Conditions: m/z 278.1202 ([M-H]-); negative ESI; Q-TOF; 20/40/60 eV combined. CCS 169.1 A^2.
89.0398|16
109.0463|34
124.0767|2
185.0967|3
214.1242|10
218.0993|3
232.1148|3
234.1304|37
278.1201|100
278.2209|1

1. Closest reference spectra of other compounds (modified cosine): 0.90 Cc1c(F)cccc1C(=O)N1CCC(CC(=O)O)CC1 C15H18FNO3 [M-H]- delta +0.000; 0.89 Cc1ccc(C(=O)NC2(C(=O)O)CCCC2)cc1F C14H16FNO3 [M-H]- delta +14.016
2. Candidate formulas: C8H18FN7OS (-1.0 ppm), C15H18FNO3 (+1.5 ppm), C8H15F2N7O2 (+7.0 ppm), C13H18ClN5 (+8.6 ppm); 17 CHNOPSFCl formulas within 10 ppm
3. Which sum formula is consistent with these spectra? C15H18FNO3
4. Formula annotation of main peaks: 234.1304 C14H17FNO-; 218.0993 C13H13FNO-; 214.1242 C14H16NO-; 109.0463 C7H6F-; 89.0398 C7H5-
5. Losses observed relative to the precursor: CO2 (carbon dioxide) to 234.1304
6. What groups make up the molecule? carboxylic acid, amide, benzene ring, piperidine, aryl fluoride
7. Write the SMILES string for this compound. C(=O)(O)C1CCN(C(=O)c2cccc(F)c2C)CC1C
8. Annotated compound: rac-(3R,4R)-1-(3-fluoro-2-methylbenzoyl)-3-methylpiperidine-4-carboxylic acid
